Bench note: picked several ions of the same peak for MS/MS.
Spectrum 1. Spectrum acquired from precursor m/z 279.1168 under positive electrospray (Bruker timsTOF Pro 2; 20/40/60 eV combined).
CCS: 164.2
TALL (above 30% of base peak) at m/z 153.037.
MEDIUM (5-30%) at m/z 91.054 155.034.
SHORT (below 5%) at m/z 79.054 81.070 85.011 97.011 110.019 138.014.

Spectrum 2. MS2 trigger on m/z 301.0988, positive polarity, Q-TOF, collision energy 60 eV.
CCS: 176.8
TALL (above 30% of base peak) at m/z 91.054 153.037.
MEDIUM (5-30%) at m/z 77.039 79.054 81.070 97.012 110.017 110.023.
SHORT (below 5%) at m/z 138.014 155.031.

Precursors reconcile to 278.1095 from 279.1168 as [M+H]+; 278.1096 from 301.0988 as [M+Na]+.
Molecular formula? C14H18N2O2S
Fragmentation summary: from the [M+H]+ precursor, 153.037 C8H9OS+; 110.019 C6H6S+
Propose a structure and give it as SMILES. CCc1cc(C(=O)N(C)Cc2cc(C)on2)sc1C
